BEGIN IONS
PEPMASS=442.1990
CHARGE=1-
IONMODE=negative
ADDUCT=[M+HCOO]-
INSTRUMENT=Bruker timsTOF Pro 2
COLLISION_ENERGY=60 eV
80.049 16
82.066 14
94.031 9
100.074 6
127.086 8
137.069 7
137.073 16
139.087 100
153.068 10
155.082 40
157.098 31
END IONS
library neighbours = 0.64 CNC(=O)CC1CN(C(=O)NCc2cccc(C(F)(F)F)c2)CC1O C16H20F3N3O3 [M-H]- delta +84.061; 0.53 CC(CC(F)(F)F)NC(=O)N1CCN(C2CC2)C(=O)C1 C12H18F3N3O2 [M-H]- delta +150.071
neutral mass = 397.2002
formula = C22H27N3O4
smiles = CNC(=O)CC1CN(C(=O)NCc2ccc(-c3cccc(OC)c3)cc2)CC1O
